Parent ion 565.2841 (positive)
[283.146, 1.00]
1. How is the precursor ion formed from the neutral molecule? [2M+H]+
2. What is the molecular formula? C14H19FN2O3
3. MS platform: Bruker timsTOF Pro 2
4. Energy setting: 20 eV
5. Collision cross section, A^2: 217.3
